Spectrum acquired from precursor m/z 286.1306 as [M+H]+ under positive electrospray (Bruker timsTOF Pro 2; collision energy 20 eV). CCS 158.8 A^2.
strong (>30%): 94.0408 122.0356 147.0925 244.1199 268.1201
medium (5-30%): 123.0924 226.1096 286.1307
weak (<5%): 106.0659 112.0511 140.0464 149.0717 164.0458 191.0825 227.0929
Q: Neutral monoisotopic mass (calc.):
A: 285.1226
Q: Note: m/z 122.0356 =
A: C5H4N3O+
Q: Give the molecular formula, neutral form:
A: C14H15N5O2
Q: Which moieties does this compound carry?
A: amide, aniline nitrogen, benzene ring
Q: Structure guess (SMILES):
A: c1ccc(NC(C)=O)c(C)c1NC(=O)c1nccnc1N
